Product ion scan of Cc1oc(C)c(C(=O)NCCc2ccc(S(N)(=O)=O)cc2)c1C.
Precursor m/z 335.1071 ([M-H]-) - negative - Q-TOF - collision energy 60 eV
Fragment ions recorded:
abundant (above 30% of base peak) | 78.9734 [HNO2S-],90.0476 [C7H6-],154.0095 [C7H6O2S-]
less abundant (5-30%) | 63.9621 [O2S-],79.9812 [H2NO2S-],106.0427 [C7H6O-],169.0191 [C7H7NO2S-]
